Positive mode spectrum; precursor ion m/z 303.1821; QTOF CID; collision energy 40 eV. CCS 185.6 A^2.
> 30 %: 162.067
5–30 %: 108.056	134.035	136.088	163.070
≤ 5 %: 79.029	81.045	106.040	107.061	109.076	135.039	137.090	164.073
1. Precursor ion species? [M+H]+
2. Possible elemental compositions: C16H22N4O2 (+1.8 ppm), C13H23FN4O3 (-2.0 ppm), C16H30OS2 (+3.4 ppm); 16 CHNOPSFCl formulas within 10 ppm
3. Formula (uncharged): C16H22N4O2
4. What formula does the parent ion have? C16H23N4O2+
5. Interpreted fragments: 162.067 C8H8N3O+, 136.088 C7H10N3+, 134.035 C6H4N3O+, 109.076 C6H9N2+, 108.056 C5H6N3+
6. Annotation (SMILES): O=C(Nc1cnc(C2CC2)nc1)NC1CCOC(C2CC2)C1
